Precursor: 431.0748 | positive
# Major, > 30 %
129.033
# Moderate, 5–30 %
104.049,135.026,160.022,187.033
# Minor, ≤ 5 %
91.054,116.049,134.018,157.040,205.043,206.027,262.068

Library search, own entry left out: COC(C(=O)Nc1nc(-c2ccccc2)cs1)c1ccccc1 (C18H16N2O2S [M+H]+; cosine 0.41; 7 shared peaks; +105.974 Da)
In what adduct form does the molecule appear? [M+H]+
Calc. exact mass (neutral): 430.0671
Which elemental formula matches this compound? C21H14N6OS2
Count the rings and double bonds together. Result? 18
Predicted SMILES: O=c1c(N=Nc2nccs2)c(-c2ccccc2)[nH]n1-c1nc(-c2ccccc2)cs1
Compound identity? BTSA1
Instrument: Orbitrap ID-X
Which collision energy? NCE 60
